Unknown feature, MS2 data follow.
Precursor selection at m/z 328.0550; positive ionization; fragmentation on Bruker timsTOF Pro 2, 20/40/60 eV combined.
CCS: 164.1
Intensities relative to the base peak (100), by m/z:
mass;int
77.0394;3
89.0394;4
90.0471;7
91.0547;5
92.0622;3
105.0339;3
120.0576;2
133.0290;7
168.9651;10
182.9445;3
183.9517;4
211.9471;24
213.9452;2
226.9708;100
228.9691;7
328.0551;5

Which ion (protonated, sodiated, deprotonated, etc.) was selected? [M+H]+
So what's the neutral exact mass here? 327.0470
Assign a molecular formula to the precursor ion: C14H19BrNO3+
Deduce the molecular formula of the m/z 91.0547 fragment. C7H7+
Which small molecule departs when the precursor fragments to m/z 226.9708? C5H11NO
Candidate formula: C14H18BrNO3
How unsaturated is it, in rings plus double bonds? 6
Resolved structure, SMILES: COc1c(Br)ccc(C)c1C(=O)NCC1CCCO1
